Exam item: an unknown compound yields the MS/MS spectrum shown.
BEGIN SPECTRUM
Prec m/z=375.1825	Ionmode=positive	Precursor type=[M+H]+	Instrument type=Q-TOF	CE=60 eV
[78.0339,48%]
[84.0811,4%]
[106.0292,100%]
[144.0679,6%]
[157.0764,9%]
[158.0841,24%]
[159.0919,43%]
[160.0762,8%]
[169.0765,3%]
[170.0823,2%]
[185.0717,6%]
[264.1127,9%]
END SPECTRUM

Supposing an [M+H]+ ion, M works out to 375.1825 - 1.0073 = 374.1752 Da.
81 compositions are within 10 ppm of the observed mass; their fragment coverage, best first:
C22H22N4O2 +2.5 ppm, 99%
C13H24FN8O2P +2.2 ppm, 98%
C17H23ClN8 +4.8 ppm, 96%
Note: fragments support C22H22N4O2 best. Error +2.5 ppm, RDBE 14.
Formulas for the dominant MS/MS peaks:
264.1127 C16H14N3O+, loss of C6H9NO
160.0762 C10H10NO+, loss of C12H13N3O
159.0919 C10H11N2+, loss of C12H12N2O2
158.0841 C10H10N2+, loss of C12H13N2O2
157.0764 C10H9N2+, loss of C12H14N2O2
106.0292 C6H4NO+, loss of C16H19N3O
78.0339 C5H4N+, loss of C17H19N3O2
Explained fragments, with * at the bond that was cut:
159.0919 *Nc1ccc(C)c2ncccc12
158.0841 *Nc1ccc(C)c2ncccc12
157.0764 *Nc1ccc(C)c2ncccc12
106.0292 *C(=O)c1cccnc1
The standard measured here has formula C22H22N4O2 and structure Cc1ccc(NC(=O)C2CCCCN2C(=O)c2cccnc2)c2cccnc12.
